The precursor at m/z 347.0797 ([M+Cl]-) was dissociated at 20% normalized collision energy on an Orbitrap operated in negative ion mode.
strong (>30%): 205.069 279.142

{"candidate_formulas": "C14H20ClF3O2 (-0.3 ppm), C12H17ClN6O2 (+0.5 ppm), C10H18F6N2S (+2.6 ppm), C7H18Cl2N10 (+3.2 ppm), C11H21ClN2O6 (+4.8 ppm); 26 CHNOPSFCl formulas within 5 ppm", "formula": "C12H17ClN6O2", "precursor_ion": "C12H17Cl2N6O2-"}
